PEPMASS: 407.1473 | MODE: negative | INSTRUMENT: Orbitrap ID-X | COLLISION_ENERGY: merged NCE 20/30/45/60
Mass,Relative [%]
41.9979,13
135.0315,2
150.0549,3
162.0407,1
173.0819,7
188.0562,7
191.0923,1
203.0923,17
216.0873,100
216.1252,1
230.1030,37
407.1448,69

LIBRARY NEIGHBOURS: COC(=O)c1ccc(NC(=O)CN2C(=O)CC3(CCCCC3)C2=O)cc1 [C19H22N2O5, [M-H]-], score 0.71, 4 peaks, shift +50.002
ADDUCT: [M-H]-
CANDIDATE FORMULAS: C20H20N6O4 (-0.1 ppm), C20H25F5OS (-0.1 ppm), C19H33ClO3S2 (-3.4 ppm); 84 CHNOPSFCl formulas within 5 ppm
FORMULA: C20H20N6O4
DIAGNOSTIC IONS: 41.9979 = cyanate
RDBE: 14
GROUPS: ester, amide, methoxy, benzene ring, pyrrolidine, pyrimidine
SMILES: C1CCN(c2ncc3c(=O)n(CC(=O)Nc4ccc(C(=O)OC)cc4)cnc3n2)C1
